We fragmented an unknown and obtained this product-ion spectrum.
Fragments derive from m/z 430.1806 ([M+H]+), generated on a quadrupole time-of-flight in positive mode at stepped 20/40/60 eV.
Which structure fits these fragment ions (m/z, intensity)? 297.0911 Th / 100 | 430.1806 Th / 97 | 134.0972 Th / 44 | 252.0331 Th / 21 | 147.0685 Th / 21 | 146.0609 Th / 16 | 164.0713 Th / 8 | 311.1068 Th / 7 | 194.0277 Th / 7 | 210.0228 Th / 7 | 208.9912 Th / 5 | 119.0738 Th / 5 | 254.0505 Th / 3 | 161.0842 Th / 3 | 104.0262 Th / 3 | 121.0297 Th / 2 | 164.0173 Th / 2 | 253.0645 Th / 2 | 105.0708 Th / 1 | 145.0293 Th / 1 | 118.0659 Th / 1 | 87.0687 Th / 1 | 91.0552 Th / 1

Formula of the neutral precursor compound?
C22H27N3O4S
Annotated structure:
CN1CCN(C(=O)c2ccc(S(=O)(=O)CC(=O)N(C)C)cc2)C(c2ccccc2)C1
